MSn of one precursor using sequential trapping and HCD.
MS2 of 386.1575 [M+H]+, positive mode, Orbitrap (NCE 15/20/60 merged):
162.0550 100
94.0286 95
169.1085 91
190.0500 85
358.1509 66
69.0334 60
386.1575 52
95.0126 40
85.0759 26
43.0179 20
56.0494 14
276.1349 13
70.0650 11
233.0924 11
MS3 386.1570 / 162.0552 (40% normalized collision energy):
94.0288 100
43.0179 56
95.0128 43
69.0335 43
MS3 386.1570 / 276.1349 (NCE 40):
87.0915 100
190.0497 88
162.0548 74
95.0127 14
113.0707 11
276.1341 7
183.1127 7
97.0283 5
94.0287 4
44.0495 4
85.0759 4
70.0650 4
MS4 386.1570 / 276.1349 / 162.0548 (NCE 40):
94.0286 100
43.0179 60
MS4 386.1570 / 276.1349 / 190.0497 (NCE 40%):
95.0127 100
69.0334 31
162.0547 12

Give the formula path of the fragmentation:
C17H20N7O4+, minus C8H12N6O2 gives C9H8NO2+
C17H20N7O4+, minus C3H2N4O gives C14H18N3O3+, minus C5H10N2O gives C9H8NO2+
C17H20N7O4+, minus C3H2N4O gives C14H18N3O3+, minus C4H10N2 gives C10H8NO3+
{"formula": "C17H19N7O4", "smiles": "N1(C(=O)Cn2cnnn2)CCN(C(=O)Cc2nc(-c3ccco3)oc2C)CC1"}
